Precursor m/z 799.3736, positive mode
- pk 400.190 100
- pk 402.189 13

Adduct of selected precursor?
[2M+H]+
Top-ranked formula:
C21H26ClN5O
Identify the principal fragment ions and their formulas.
400.190 C21H27ClN5O+
Which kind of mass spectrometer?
Bruker timsTOF Pro 2
Which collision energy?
20 eV
Collision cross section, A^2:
275.3
